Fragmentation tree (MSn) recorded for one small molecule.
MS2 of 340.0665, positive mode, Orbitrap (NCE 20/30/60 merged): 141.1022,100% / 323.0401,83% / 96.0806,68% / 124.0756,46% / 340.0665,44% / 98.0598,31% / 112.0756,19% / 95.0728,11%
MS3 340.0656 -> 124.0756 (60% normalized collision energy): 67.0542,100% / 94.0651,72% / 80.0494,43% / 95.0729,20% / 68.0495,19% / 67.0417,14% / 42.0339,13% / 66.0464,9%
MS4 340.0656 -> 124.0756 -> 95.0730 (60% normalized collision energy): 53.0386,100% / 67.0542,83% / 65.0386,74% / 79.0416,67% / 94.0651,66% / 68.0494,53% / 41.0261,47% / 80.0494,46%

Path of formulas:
C14H19BrN3O2+ -(C7H9BrN2O)-> C7H10NO+ -(CHO)-> C6H9N+
Adduct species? [M+H]+. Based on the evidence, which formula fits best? C14H18BrN3O2. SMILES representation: NC(=O)C1CCN(CC(=O)Nc2ccc(Br)cc2)CC1.
